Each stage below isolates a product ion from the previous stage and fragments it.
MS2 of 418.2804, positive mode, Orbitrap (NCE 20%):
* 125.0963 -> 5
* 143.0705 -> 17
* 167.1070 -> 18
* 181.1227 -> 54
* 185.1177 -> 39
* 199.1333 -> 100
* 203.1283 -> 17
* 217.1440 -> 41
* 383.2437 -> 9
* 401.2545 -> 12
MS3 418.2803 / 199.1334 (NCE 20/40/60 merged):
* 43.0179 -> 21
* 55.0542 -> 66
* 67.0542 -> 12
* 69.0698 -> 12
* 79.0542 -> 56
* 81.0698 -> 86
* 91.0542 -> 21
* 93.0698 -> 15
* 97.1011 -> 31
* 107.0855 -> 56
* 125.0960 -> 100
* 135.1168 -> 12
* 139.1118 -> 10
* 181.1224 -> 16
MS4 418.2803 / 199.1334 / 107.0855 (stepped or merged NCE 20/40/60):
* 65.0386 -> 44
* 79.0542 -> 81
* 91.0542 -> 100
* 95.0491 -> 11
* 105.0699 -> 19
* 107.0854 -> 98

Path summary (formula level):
C21H40NO7+, minus C10H21NO4 gives C11H19O3+, minus C3H8O3 gives C8H11+
1. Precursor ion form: [M+NH4]+
2. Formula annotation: C21H36O7
3. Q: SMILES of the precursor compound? CCC(O)CC1CCC(C(C)C(=O)OC(C)CC2CCC(C(C)C(=O)O)O2)O1
4. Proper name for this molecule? Bonactin
